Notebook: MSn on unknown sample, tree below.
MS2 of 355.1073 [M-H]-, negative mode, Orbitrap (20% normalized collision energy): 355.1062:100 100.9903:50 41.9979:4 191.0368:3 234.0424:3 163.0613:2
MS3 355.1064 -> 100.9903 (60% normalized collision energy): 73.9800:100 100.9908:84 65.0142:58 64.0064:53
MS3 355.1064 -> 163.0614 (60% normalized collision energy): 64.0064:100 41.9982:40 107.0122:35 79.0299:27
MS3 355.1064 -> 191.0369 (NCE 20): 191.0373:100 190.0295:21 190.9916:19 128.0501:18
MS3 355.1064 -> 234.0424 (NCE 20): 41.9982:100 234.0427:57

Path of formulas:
C17H16ClN6O- -(C14H14N4O)-> C3H2ClN2-
C17H16ClN6O- -(C10H9ClN2)-> C7H7N4O-
Candidate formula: C17H17ClN6O
Give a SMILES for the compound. Cc1nn(C)cc1C=NNC(=O)c1ccc(Cn2cc(Cl)cn2)cc1
